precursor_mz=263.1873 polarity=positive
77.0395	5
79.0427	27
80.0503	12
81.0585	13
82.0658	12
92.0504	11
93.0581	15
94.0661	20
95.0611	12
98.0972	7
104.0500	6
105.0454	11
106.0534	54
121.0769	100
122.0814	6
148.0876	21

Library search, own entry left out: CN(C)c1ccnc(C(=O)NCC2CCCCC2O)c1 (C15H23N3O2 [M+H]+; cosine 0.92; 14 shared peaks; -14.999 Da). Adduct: [M+H]+. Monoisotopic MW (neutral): 262.1794. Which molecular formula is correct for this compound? C14H22N4O. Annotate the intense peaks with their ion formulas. 148.0876 C8H10N3+; 121.0769 C7H9N2+; 106.0534 C6H6N2+; 94.0661 C6H8N+; 93.0581 C6H7N+; 81.0585 C5H7N+; 80.0503 C5H6N+; 79.0427 C5H5N+. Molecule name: 4-(dimethylamino)-N-(2,2-dimethylpyrrolidin-3-yl)pyridine-2-carboxamide. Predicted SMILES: CN(C)c1ccnc(C(=O)NC2CCNC2(C)C)c1. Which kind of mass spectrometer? Bruker timsTOF Pro 2. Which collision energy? 60 eV. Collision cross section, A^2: 166.0.
